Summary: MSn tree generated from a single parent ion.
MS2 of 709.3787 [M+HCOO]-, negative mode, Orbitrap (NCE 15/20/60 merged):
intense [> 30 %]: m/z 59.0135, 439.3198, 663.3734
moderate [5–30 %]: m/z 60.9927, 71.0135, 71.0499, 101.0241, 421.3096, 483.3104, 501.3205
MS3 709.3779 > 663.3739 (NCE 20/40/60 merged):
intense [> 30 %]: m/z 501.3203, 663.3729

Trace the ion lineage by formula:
C37H57O13- -(CH2O2)-> C36H55O11-
Write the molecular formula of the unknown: C36H56O11. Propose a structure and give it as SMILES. CC1CCC2(C(=O)OC3OC(CO)C(O)C(O)C3O)CCC3(C)C(=CCC4C5(C)CCC(O)C(C)(C(=O)O)C5CCC43C)C2C1(C)O. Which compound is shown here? Ilexsaponin A1.
